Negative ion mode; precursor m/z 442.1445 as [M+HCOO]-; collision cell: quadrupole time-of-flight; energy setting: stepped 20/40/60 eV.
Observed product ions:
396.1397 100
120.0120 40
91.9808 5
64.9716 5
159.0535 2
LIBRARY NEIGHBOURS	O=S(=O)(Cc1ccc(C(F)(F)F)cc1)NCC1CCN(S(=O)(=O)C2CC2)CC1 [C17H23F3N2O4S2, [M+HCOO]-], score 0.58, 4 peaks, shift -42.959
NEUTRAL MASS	397.1460
CANDIDATE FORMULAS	C15H28ClF4NO2S (-0.6 ppm), C21H23N3O3S (+0.7 ppm), C22H24NO4P (+5.0 ppm), C16H21ClFN7O2 (+8.5 ppm), C16H29ClFN3OS2 (+9.7 ppm); 119 CHNOPSFCl formulas within 10 ppm
FORMULA	C21H23N3O3S
FRAGMENTS	396.1397 C21H22N3O3S-, 120.0120 C3H6NO2S-, 91.9808 CH2NO2S-, 64.9716 HO2S-
GROUPS	amide, sulfonamide, benzene ring, indole
SMILES	O=C(NCCN1CCCS1(=O)=O)c1cn(Cc2ccccc2)c2ccccc12
NAME	1-benzyl-N-[2-(1,1-dioxo-1lambda6,2-thiazolidin-2-yl)ethyl]-1H-indole-3-carboxamide
